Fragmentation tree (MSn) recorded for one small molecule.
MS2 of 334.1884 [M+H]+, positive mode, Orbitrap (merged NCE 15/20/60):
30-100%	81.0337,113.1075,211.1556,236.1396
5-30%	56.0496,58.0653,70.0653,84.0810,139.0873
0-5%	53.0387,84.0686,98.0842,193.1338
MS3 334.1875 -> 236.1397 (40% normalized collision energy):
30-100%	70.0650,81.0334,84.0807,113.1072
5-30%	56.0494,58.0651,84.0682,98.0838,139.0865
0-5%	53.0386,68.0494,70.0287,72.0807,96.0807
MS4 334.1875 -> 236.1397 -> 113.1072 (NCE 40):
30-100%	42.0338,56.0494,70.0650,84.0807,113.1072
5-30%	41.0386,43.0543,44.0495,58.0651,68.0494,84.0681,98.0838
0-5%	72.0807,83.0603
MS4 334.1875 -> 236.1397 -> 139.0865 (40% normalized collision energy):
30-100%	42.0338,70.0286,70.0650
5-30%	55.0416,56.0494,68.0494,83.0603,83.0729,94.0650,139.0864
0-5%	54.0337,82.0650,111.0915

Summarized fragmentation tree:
C16H24N5O3+ -(C4H6N2O)-> C12H18N3O2+ -(C6H5NO2)-> C6H13N2+
C16H24N5O3+ -(C4H6N2O)-> C12H18N3O2+ -(C5H7NO)-> C7H11N2O+
Elemental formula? C16H23N5O3. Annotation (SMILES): CCc1noc(C(C)N2CCN(C(=O)NCc3ccco3)CC2)n1.
